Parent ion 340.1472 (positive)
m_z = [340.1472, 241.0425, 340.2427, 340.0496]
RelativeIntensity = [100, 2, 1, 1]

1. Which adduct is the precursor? [M+H]+
2. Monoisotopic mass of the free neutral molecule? 339.1405
3. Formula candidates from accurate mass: C18H23ClFNO2 (-0.6 ppm), C11H22F5N3OS (-1.3 ppm), C19H21N3OS (-1.8 ppm), C21H22ClNO (+2.7 ppm); 25 CHNOPSFCl formulas within 5 ppm
4. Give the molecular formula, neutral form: C19H21N3OS
5. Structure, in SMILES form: CC1CCN(C(=O)Cc2csc3nc(-c4ccccc4)cn23)CC1
6. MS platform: Orbitrap ID-X
7. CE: NCE 20%
